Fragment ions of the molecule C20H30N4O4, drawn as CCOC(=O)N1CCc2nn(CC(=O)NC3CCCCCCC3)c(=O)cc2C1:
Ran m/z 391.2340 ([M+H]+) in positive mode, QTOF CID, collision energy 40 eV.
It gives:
strong (>30%): 236.1037 208.1088
medium (5-30%): 264.0979 180.0775
weak (<5%): 136.0873
